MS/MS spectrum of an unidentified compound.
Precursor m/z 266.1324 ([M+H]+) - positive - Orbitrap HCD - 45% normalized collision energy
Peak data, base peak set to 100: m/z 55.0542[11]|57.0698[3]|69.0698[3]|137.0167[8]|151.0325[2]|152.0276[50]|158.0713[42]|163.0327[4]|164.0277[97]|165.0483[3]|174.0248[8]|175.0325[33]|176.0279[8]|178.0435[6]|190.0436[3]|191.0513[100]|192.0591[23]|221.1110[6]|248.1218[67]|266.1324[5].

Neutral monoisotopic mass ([M+H]+): 266.1324 - 1.0073 = 265.1251 Da
Searched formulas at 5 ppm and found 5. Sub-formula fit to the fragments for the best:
C13H19N3OS +0.9 ppm, 100%
C12H21ClFNO2 +2.4 ppm, 79%
C11H21FNO3P +3.1 ppm, 51%
C8H14F3N7 -4.4 ppm, 12%
Selected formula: C13H19N3OS (error +0.9 ppm, RDBE 6).
Interpretation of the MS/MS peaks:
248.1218 C13H18N3S+, loss of water (H2O)
192.0591 C9H10N3S+, loss of C4H10O
191.0513 C9H9N3S+, loss of C4H11O
176.0279 C8H6N3S+, loss of C5H14O
175.0325 C9H7N2S+, loss of C4H13NO
174.0248 C9H6N2S+, loss of C4H14NO
164.0277 C7H6N3S+, loss of C6H14O
152.0276 C6H6N3S+, loss of C7H14O
55.0542 C4H7+, loss of C9H13N3OS
Product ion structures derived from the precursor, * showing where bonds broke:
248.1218 *C(CNc1ncnc2ccsc12)CC(C)(C)C
192.0591 *CC(*)CNc1ncnc2ccsc12
191.0513 *CC(*)CNc1ncnc2ccsc12
176.0279 *C(*)CNc1ncnc2ccsc12
It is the C13H19N3OS compound drawn as CC(C)(C)CC(O)CNc1ncnc2ccsc12.
